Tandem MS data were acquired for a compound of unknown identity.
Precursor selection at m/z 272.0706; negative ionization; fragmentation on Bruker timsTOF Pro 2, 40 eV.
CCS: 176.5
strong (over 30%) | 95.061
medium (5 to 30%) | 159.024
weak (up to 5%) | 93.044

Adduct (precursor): [M-H]-. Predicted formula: C10H15N3O4S. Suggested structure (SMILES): Cc1c(S(=O)(=O)N2CCCC2C(=O)O)cnn1C.
